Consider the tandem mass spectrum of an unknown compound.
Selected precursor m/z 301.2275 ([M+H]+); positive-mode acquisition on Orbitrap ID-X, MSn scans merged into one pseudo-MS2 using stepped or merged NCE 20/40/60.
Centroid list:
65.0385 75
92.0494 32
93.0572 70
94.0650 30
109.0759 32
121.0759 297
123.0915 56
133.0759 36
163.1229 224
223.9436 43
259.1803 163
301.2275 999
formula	C19H28N2O
smiles	O=C(CCC1CCCCC1)Nc1cccc(N2CCCC2)c1
